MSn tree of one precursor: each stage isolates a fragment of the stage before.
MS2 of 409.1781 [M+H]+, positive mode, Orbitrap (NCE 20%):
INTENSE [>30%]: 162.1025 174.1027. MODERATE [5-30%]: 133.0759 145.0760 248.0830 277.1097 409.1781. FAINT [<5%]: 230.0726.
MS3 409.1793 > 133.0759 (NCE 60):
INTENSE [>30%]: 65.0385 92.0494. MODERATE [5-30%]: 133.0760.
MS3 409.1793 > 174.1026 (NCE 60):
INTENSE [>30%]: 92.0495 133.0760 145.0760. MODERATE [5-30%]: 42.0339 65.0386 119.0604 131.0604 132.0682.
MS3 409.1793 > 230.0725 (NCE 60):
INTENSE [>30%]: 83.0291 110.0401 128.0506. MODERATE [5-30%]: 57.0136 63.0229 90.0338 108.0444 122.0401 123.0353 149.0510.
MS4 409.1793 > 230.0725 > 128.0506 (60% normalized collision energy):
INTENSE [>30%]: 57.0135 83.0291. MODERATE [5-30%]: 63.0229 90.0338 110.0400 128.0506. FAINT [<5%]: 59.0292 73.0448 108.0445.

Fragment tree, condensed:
C21H22FN6O2+ -(C13H13FN4O2)-> C8H9N2+
C21H22FN6O2+ -(C11H10FN3O2)-> C10H12N3+
C21H22FN6O2+ -(C9H13N3O)-> C12H9FN3O+
FORMULA	C21H21FN6O2
SMILES	O=C(NCc1ncccc1F)c1coc(CCNCCc2nc3ccccc3[nH]2)n1
